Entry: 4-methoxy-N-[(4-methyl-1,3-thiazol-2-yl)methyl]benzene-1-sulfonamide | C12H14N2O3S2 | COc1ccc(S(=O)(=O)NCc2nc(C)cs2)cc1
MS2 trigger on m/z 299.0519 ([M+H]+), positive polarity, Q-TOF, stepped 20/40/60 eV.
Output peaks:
70.9957 4
72.0036 7
77.0392 13
85.0112 3
92.0263 12
107.0496 9
112.0222 100
123.0445 6
155.0164 2
171.0118 15
281.0425 2
299.0528 29
Collision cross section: 164.9
